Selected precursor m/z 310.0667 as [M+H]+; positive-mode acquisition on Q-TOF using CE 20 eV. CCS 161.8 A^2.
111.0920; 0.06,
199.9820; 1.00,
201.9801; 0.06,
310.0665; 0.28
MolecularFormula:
C12H16BrN5
Which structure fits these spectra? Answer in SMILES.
CC(C)c1nccn1CCNc1ncc(Br)cn1
